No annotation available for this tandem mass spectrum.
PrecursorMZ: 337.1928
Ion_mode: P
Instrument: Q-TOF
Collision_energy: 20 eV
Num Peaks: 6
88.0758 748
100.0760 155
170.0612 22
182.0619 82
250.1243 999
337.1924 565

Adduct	[M+H]+
Precursor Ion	C18H26FN2O3+
Fragments	250.1243 C14H17FNO2+, 100.0760 C5H10NO+, 88.0758 C4H10NO+
Formula	C18H25FN2O3
Groups	amide; tertiary amine; benzene ring; piperidine; morpholine; aryl fluoride
Smiles	CC1(N2CCOCC2)CCN(C(=O)COc2cccc(F)c2)CC1
